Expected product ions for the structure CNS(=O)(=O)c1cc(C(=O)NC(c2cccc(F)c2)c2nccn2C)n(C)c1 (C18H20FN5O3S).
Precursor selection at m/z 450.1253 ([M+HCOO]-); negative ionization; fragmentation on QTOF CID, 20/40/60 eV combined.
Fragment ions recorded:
- minor [up to 5%]: 141.995	405.117	80.052	100.022	100.019
- intermediate [5 to 30%]: 230.073
- dominant [over 30%]: 404.120	173.039	120.026
